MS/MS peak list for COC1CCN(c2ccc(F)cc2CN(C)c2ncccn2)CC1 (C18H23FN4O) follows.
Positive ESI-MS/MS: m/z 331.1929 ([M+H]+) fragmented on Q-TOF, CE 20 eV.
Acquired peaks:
mz,intensity,formula
331.194,7,C18H24FN4O+
222.130,100,C13H17FNO+
190.104,38,C12H13FN+
164.088,10,C10H11FN+
CCS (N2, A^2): 172.1
